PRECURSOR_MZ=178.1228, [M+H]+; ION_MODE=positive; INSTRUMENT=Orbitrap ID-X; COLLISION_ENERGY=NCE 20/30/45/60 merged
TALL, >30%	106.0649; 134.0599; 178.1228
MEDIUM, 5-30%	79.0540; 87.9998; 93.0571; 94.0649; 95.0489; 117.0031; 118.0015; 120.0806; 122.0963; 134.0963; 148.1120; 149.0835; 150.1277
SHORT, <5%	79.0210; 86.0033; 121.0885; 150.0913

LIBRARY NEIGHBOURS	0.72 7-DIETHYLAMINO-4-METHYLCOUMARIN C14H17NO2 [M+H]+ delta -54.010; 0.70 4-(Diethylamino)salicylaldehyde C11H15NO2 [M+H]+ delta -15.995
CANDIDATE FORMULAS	C11H15NO (+0.9 ppm)
FORMULA	C11H15NO
CLASS	Benzenoids > Benzene and substituted derivatives > Benzoyl derivatives
SMILES	CCN(CC)c1ccc(C=O)cc1
NAME	4-(Diethylamino)benzaldehyde
